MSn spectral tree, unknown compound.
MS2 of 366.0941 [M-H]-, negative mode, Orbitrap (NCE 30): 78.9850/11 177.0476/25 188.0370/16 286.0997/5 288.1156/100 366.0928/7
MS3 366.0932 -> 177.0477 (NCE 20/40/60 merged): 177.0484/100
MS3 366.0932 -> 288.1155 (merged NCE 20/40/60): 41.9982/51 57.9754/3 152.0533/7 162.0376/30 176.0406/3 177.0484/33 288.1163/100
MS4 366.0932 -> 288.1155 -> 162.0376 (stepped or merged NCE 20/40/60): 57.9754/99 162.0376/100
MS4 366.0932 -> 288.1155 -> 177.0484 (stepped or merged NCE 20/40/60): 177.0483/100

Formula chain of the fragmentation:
C16H20N3O3S2- -(C10H9N2S)-> C6H11NO3S-
C16H20N3O3S2- -(CH2O2S)-> C15H18N3OS- -(C6H10N2O)-> C9H8NS-
C16H20N3O3S2- -(CH2O2S)-> C15H18N3OS- -(C6H9NO)-> C9H9N2S-
Question: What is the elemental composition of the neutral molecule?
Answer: C16H21N3O3S2
Question: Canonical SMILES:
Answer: c1(NC(=O)C2CCCCN2S(C)(=O)=O)nc2cc(C)cc(C)c2s1
